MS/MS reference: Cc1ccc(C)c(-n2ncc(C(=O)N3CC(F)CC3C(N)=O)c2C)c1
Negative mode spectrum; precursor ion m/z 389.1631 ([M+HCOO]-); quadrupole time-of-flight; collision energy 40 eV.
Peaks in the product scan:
strong (>30%): 185.108 [C12H13N2-]
medium (5-30%): 157.039 272.082 323.168
weak (<5%): 127.053 158.095 185.017 229.079 341.066
Collision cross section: 188.3
